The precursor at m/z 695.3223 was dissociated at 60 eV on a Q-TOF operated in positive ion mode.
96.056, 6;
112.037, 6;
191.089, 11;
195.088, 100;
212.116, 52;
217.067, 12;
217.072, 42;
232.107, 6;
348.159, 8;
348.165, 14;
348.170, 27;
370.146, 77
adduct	[2M+H]+
formula	C14H20F3N5O2
fragments	217.072 C10H9N4O2+; 195.088 C8H11N4O2+; 96.056 C4H6N3+
groups	amide; urea; pyrazole; trifluoromethyl
smiles	CN(C)C(=O)Cn1ccc(NC(=O)NC(C)(C2CC2)C(F)(F)F)n1
